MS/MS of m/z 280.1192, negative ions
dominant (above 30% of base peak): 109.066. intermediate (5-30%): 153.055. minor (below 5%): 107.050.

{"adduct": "[M-H]-", "formula": "C14H19NO5", "fragments": "109.066 C7H9O-", "smiles": "CCc1cc(C)c(C(=O)N2CCOC(CC(=O)O)C2)o1", "instrument": "Bruker timsTOF Pro 2", "collision_energy": "40 eV", "ccs": "168.2"}
